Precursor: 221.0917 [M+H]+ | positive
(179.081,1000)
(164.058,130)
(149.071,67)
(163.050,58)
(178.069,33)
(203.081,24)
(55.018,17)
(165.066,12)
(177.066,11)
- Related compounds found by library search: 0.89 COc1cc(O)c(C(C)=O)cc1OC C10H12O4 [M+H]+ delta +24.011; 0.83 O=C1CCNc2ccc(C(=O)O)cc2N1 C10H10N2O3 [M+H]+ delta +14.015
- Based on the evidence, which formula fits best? C11H12N2O3
- Which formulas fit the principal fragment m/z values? 179.081 C9H11N2O2+; 164.058 C8H8N2O2+; 163.050 C8H7N2O2+; 149.071 C8H9N2O+
- In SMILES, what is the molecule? CN1CCC(=O)Nc2cc(C(=O)O)ccc21
- MS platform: Orbitrap ID-X
- CE: NCE 30
